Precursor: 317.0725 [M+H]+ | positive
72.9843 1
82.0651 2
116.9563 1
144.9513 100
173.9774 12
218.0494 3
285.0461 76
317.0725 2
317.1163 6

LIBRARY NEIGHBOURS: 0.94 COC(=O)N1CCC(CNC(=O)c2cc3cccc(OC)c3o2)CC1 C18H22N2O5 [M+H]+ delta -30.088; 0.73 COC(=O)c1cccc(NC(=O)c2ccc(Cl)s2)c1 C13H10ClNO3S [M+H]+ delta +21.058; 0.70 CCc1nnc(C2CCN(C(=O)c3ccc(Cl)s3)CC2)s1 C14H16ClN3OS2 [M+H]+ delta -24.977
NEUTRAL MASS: 316.0648
FORMULA: C13H17ClN2O3S
PRECURSOR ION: C13H18ClN2O3S+
GROUPS: amide, methoxy, carbamate, piperidine, thiophene, aryl chloride
SMILES: COC(=O)N1CCC(CNC(=O)c2ccc(Cl)s2)CC1
INSTRUMENT: Orbitrap ID-X
COLLISION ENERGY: merged NCE 20/30/60
